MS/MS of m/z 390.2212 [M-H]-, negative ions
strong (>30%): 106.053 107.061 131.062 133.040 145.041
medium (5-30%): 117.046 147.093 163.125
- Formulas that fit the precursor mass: C21H33N3O2S (-2.2 ppm), C14H33N9S2 (-4.0 ppm), C17H34F4NO2P (+5.5 ppm); 44 CHNOPSFCl formulas within 10 ppm
- Assigned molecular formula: C21H33N3O2S
- Main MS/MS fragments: 163.125 C10H15N2-, 147.093 C9H11N2-, 145.041 C8H5N2O-, 133.040 C7H5N2O-, 131.062 C8H7N2-, 117.046 C7H5N2-, 107.061 C6H7N2-, 106.053 C6H6N2-
- Structure, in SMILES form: CN(C(=O)CSCC(=O)Nc1ccccc1NC(C)(C)C)C1CCCCC1
- Instrument: Bruker timsTOF Pro 2
- CE: 60 eV
- Collision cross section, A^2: 193.7
